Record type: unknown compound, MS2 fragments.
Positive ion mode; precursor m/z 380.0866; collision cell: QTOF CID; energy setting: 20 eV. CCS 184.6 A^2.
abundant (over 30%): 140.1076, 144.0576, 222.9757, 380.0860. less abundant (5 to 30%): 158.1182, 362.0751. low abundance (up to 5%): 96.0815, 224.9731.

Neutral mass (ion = [M+H]+): 380.0866 - 1.0073 = 379.0793 Da.
The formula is C18H22BrNO3 (+2.7 ppm, RDBE 8).
Candidate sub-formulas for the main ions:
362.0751 C18H21BrNO2+, loss of water (H2O)
222.9757 C10H8BrO+, loss of C8H15NO2
158.1182 C8H16NO2+, loss of C10H7BrO
144.0576 C10H8O+, loss of C8H15BrNO2
140.1076 C8H14NO+, loss of C10H9BrO2
Cleavage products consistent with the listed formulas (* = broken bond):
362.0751 *C(=O)CCC1CCCN(C(=O)C2CC2c2cccc(Br)c2)C1
222.9757 *C(=O)C1CC1c1cccc(Br)c1
158.1182 *N1CCCC(CCC(=O)O)C1
144.0576 *C(=O)C1CC1c1cccc(*)c1
So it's O=C(O)CCC1CCCN(C(=O)C2CC2c2cccc(Br)c2)C1, which fits C18H22BrNO3.
Note: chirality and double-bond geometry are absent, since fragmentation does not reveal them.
